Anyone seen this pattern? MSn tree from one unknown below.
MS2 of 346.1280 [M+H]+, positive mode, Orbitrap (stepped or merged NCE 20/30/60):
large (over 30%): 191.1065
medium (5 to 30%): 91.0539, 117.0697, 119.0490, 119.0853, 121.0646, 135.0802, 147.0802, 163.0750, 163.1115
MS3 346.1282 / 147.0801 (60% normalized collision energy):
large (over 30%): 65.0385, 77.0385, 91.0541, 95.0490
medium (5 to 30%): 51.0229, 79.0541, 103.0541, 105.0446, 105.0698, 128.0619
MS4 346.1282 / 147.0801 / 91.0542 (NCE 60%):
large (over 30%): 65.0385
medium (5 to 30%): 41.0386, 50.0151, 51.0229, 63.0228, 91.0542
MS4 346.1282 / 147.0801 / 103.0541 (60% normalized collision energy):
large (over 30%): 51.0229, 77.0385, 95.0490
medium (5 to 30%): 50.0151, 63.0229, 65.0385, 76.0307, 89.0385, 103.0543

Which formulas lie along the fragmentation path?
C18H20NO6+, minus C8H9NO5 gives C10H11O+, minus C3H4O gives C7H7+
C18H20NO6+, minus C8H9NO5 gives C10H11O+, minus C2H4O gives C8H7+
Formula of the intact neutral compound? C18H19NO6
Can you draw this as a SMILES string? CCOc1cc2c(cc1CNC(=O)c1ccc(C(=O)O)o1)OC(C)C2
